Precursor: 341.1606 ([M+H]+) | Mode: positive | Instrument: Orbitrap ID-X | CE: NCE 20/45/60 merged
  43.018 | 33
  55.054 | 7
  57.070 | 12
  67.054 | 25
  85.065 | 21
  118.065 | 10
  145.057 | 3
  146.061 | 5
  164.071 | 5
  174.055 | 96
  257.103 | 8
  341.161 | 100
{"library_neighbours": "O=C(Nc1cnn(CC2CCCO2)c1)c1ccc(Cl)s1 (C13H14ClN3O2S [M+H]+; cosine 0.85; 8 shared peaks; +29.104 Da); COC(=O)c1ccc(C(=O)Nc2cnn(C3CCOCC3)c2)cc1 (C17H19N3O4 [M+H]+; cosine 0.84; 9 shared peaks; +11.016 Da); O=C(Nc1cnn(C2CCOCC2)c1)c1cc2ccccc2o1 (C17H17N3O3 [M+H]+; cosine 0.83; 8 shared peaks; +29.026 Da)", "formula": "C18H20N4O3", "fragments": "257.103 C13H13N4O2+; 174.055 C10H8NO2+; 118.065 C8H8N+; 85.065 C5H9O+; 67.054 C5H7+; 57.070 C4H9+; 55.054 C4H7+; 43.018 C2H3O+", "smiles": "O=C1CCc2cc(C(=O)Nc3cnn(CC4CCCO4)c3)ccc2N1"}
